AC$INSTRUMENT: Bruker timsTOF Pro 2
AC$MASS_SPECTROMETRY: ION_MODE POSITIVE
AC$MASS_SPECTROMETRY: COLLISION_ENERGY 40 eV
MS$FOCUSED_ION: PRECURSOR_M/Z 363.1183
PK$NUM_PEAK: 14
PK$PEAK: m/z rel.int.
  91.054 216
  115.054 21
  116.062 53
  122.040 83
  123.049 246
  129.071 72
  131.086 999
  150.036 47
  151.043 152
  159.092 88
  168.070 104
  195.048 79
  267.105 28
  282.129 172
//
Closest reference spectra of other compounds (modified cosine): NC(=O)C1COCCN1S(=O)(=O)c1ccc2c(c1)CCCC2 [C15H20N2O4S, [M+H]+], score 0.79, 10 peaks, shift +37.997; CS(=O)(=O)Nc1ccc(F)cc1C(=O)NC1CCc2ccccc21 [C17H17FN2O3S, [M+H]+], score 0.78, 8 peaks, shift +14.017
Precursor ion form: [M+H]+
Which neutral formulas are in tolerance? C13H14F4N6O2 (-1.1 ppm), C16H24FO4PS (-1.9 ppm), C18H19FN2O3S (+2.7 ppm), C14H19FN2O8 (-4.2 ppm), C9H23ClN6O5S (-8.0 ppm); 116 CHNOPSFCl formulas within 10 ppm
Candidate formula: C18H19FN2O3S
PRECURSOR_FORMULA: C18H20FN2O3S+
Hallmark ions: 91.054 = benzyl/tropylium
Translate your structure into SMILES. CN(c1c(F)cccc1C(N)=O)S(=O)(=O)c1ccc2c(c1)CCCC2
